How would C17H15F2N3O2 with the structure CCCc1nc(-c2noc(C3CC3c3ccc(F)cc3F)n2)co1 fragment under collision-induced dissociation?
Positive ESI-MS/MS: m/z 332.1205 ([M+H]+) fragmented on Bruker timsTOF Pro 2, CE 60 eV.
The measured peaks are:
[133.045,100] "C9H6F+", [127.036,93] "C7H5F2+", [163.036,89], [153.052,35] "C9H7F2+",
[151.036,32] "C9H5F2+", [143.030,30], [191.042,9] "C10H5F2N2+", [181.047,6],
[180.039,6], [123.024,6], [107.030,3] "C7H4F+", [101.020,2]
